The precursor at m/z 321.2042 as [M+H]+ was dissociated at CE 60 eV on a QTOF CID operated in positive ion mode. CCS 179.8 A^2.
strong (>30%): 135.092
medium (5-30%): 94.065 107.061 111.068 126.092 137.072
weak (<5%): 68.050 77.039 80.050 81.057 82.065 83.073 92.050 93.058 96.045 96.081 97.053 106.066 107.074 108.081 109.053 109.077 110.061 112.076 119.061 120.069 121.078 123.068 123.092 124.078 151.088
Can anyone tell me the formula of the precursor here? C15H25N6O2+. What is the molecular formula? C15H24N6O2. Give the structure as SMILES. C(c1nc(CC(C)C)no1)N1CC(OC)C(c2cn(C)nn2)C1.
